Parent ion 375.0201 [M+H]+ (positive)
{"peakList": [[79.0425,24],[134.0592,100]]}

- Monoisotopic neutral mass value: 374.0119
- Which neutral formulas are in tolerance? C7H15Cl2F3N6S2 (-0.1 ppm), C13H9F3N4O2S2 (+2.5 ppm), C16H14ClF2O2PS (+5.2 ppm), C12H7N8O3PS (+7.7 ppm); 199 CHNOPSFCl formulas within 10 ppm
- What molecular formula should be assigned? C13H9F3N4O2S2
- What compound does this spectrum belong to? N-{[1,2,4]triazolo[4,3-a]pyridin-3-yl}-4-[(trifluoromethyl)sulfanyl]benzene-1-sulfonamide
- Structure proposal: O=S(=O)(Nc1nnc2ccccn12)c1ccc(SC(F)(F)F)cc1
- Which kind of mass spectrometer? Bruker timsTOF Pro 2
- Which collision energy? 40 eV
- CCS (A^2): 178.6
